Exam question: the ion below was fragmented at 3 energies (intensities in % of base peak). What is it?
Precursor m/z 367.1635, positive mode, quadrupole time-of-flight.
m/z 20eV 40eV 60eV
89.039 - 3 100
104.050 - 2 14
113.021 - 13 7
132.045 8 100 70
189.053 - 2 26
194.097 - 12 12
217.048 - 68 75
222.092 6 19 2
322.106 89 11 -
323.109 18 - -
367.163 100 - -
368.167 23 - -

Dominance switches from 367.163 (C19H22F3N2O2+) to 89.039 (C7H5+) across the collision energy range.
What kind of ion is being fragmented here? [M+H]+
Note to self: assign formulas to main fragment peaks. 322.106 C17H15F3NO2+; 217.048 C10H8F3O2+; 189.053 C9H8F3O+; 132.045 C8H6NO+; 113.021 C3H4F3O+; 104.050 C7H6N+; 89.039 C7H5+
State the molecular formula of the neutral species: C19H21F3N2O2
Annotated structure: CN(C)Cc1ccccc1NC(=O)c1ccc(COCC(F)(F)F)cc1
